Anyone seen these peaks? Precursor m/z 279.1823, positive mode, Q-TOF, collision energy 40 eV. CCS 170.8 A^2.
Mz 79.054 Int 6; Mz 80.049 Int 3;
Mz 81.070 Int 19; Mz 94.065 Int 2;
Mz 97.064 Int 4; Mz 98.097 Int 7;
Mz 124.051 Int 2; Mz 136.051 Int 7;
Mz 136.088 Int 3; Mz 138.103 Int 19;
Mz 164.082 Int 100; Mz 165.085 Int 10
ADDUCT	[M+H]+
FORMULA	C14H22N4O2
RDBE	6
SMILES	Cn1nc(NC(=O)NCC2CCCC2O)cc1C1CC1
